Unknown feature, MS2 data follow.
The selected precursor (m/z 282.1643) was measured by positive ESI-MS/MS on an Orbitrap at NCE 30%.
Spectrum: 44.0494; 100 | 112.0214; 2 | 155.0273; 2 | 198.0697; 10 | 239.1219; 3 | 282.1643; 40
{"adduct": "[M+H]+", "neutral_mass": "281.1562", "formula": "C14H23N3OS", "groups": "tertiary amine", "smiles": "CCCCCCOc1nsnc1C1=CCCN(C)C1", "name": "Xanomeline"}
